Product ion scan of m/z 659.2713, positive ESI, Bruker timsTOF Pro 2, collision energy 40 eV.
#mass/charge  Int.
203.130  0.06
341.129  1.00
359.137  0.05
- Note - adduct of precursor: [2M+Na]+
- what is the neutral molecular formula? C17H22N2O2S
